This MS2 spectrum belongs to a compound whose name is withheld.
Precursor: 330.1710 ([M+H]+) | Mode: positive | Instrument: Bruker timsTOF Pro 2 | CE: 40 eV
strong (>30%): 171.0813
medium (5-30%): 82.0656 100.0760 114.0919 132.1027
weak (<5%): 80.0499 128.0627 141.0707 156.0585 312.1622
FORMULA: C19H23NO4
SMILES: COc1ccc2cccc(CC(=O)N3CC(OC)CC3CO)c2c1
